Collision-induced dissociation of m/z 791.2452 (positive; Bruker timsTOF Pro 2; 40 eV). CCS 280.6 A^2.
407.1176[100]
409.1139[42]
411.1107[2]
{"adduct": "[2M+Na]+", "formula": "C18H25ClN2O3S"}
